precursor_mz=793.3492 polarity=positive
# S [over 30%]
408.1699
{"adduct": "[2M+Na]+", "neutral_mass": "385.1802", "formula": "C21H24FN3O3", "precursor_ion": "C42H48F2N6NaO6+", "instrument": "Bruker timsTOF Pro 2", "collision_energy": "40 eV", "ccs": "268.0"}
